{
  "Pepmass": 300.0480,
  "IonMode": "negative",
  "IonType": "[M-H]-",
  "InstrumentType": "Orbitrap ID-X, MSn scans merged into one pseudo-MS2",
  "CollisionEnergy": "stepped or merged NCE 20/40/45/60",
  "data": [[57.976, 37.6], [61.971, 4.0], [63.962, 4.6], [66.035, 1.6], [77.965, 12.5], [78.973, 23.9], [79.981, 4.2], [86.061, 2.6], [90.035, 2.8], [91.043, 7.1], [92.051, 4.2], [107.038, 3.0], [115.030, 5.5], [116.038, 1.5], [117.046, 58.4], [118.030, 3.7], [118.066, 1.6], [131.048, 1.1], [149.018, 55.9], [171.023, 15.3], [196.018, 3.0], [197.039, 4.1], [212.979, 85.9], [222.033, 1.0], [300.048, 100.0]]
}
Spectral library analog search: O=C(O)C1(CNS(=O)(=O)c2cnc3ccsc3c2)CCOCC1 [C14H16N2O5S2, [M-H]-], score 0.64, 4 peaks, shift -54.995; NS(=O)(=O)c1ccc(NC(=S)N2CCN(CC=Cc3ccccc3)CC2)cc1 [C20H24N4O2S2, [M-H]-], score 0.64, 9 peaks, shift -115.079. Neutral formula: C11H15N3O3S2. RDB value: 6. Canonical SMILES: N1(C(=S)Nc2ccc(S(N)(=O)=O)cc2)CCOCC1.
